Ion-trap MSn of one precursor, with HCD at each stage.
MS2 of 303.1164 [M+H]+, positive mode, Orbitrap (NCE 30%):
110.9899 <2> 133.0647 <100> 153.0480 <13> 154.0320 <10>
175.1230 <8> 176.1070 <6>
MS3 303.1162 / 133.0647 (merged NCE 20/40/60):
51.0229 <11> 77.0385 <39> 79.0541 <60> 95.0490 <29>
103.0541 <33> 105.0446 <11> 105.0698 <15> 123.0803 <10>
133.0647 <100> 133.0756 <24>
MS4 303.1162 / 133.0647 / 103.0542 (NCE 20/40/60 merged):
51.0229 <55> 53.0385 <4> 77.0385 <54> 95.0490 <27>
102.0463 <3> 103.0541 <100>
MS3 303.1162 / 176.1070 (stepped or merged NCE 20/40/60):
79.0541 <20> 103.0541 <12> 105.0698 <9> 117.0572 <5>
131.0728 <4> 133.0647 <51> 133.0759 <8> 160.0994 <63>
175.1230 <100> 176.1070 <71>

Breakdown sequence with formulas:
C16H19N2O2S+, minus C7H10N2OS gives C9H9O+, minus CH2O gives C8H7+
C16H19N2O2S+, minus C5H5NOS gives C11H14NO+
Formula: C16H18N2O2S
Output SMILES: O=C(NCCNC(=O)c1cccs1)c1ccc(CC)cc1
